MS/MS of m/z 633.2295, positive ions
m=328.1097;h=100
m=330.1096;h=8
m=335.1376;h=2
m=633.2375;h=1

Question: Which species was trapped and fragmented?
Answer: [2M+Na]+
Question: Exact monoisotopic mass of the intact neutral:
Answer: 305.1198
Question: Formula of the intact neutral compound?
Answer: C15H19N3O2S
Question: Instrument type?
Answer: Bruker timsTOF Pro 2
Question: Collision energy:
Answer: 20 eV
Question: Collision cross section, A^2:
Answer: 248.4
